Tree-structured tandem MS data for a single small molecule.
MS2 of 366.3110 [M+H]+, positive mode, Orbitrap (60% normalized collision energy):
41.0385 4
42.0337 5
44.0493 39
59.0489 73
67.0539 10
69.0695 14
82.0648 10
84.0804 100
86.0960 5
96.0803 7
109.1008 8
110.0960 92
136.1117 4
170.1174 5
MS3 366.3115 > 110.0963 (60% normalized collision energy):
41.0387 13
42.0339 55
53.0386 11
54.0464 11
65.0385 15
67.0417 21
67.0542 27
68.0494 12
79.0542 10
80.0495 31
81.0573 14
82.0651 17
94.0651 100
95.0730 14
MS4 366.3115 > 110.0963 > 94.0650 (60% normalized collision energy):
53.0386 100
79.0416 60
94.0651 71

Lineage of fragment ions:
C21H40N3O2+ -(C14H28N2O2)-> C7H12N+ -(CH4)-> C6H8N+
Molecular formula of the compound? C21H39N3O2. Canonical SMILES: CCC(OC1CCCC1)C(=O)NCC1(N2CCCCC2)CCN(C)CC1.
